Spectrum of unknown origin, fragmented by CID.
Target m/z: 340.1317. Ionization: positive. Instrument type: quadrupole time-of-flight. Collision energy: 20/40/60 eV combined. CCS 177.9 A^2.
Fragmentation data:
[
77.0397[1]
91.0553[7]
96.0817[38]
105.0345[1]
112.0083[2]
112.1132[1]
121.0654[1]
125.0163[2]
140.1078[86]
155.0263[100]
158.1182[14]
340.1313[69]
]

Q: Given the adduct [M+H]+, what is the neutral mass? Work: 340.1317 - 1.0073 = 339.1244 Da.
formula_candidates=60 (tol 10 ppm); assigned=C17H22ClNO4; error=+2.0 ppm; rdbe=7
Subformula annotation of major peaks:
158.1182 C8H16NO2+, loss of C9H7ClO2
155.0263 C8H8ClO+, loss of C9H15NO3
140.1078 C8H14NO+, loss of C9H9ClO3
96.0817 C6H10N+, loss of C11H13ClO4
91.0553 C7H7+, loss of C10H16ClNO4; benzyl/tropylium
Our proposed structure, COc1ccc(CC(=O)N2CCCC(CCC(=O)O)C2)c(Cl)c1, matches the formula C17H22ClNO4.
